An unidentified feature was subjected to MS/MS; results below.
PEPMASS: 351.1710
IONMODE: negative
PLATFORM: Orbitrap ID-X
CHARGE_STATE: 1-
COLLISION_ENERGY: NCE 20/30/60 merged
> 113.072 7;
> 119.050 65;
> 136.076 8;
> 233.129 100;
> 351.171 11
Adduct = [M-H]-
Fragments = 233.129 C13H17N2O2-; 136.076 C8H10NO-; 119.050 C8H7O-
Formula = C21H24N2O3
Rdbe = 11
Groups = amide, phenol, benzene ring, pyrrolidine
Smiles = CC(NC(=O)C1CCCN1C(=O)Cc1ccccc1)c1cccc(O)c1
